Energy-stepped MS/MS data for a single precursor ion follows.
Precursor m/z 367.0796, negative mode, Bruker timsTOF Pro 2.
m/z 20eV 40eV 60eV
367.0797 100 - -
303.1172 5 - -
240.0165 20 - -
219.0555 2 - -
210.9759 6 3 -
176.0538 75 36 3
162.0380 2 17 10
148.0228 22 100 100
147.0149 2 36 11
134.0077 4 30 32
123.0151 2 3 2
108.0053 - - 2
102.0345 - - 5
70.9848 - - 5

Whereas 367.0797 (C16H19N2O4S2-) is the most intense fragment under gentle conditions, 148.0228 (C8H6NS-) prevails under harsh ones.
Adduct	[M-H]-
Fragments	240.0165 C10H10NO2S2-; 148.0228 C8H6NS-; 147.0149 C8H5NS-; 134.0077 C7H4NS-
Formula	C16H20N2O4S2
Smiles	CC(C(=O)NCC1CCCO1)S(=O)(=O)Cc1nc2ccccc2s1
